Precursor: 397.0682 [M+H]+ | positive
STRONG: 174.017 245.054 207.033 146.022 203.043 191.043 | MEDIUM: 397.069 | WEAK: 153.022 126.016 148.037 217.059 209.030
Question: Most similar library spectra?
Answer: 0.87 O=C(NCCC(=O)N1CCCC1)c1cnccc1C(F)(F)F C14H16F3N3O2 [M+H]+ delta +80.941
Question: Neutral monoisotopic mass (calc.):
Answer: 396.0601
Question: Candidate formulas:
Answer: C20H13F5OS (+0.5 ppm), C17H17FN2O4S2 (-1.1 ppm), C17H12ClF3N4O2 (+2.1 ppm), C12H17F4O8P (+3.0 ppm), C23H12F4S (+3.4 ppm); 230 CHNOPSFCl formulas within 10 ppm
Question: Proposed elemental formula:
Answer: C17H12ClF3N4O2
Question: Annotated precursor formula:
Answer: C17H13ClF3N4O2+
Question: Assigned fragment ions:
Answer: 174.017 C7H3F3NO+; 146.022 C6H3F3N+
Question: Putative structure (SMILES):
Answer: O=C(NCCc1nc(-c2ccc(Cl)cc2)no1)c1cncc(C(F)(F)F)c1
Question: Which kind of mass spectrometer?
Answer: Bruker timsTOF Pro 2
Question: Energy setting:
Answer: stepped 20/40/60 eV
Question: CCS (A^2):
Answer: 191.4
